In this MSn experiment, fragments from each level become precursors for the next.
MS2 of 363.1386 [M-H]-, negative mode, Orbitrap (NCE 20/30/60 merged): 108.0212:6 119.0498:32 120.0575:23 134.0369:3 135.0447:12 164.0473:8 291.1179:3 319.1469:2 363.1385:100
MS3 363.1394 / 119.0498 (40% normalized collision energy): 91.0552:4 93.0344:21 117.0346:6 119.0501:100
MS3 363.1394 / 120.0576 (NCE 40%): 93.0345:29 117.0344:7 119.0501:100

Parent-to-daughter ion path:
C23H20FO3-, minus C15H13FO2 gives C8H7O-
C23H20FO3-, minus C15H12FO2 gives C8H8O-
Formula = C23H21FO3
Class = Benzene and substituted derivatives / Biphenyls and derivatives
Smiles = Cc1ccc(-c2ccc(F)cc2COc2ccc(CCC(=O)O)cc2)cc1
